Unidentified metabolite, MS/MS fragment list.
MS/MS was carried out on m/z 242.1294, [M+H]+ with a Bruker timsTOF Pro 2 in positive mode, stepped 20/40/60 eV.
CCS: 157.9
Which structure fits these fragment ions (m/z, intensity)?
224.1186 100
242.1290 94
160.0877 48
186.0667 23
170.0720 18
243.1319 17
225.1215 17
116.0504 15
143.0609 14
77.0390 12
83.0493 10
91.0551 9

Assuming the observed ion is [M+H]+, M is 242.1294 - 1.0073 = 241.1221 Da.
With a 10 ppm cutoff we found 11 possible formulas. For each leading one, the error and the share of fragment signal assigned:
C14H15N3O +2.5 ppm, 88%
C12H20NO2P -4.3 ppm, 78%
C13H20ClNO -5.1 ppm, 78%
C6H19N5O3S +5.2 ppm, 55%
With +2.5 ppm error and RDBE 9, C14H15N3O fits the fragments better than the alternatives.
Proposed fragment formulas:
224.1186 C14H14N3+, loss of water (H2O)
186.0667 C10H8N3O+, loss of C4H8
170.0720 C10H8N3+, loss of C4H8O
160.0877 C9H10N3+, loss of C5H6O
143.0609 C9H7N2+, loss of C5H9NO
Observed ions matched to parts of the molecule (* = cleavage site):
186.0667 *C(=O)Nc1ccn(-c2ccccc2)n1
160.0877 *Nc1ccn(-c2ccccc2)n1
143.0609 *c1ccn(-c2ccccc2)n1
Result: 2-methyl-N-(1-phenyl-1H-pyrazol-3-yl)cyclopropane-1-carboxamide | C14H15N3O | CC1CC1C(=O)Nc1ccn(-c2ccccc2)n1
